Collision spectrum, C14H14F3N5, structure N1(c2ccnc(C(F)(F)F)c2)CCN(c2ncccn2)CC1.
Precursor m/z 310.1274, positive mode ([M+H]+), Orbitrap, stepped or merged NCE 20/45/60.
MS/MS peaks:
# dominant (30-100%)
148.0866 [C8H10N3+], 310.1274 [C14H15F3N5+]
# intermediate (5-30%)
97.0392, 122.0710 [C6H8N3+], 133.0631 [C7H7N3+], 161.0444, 189.0632 [C8H8F3N2+]
# minor (0-5%)
187.0676
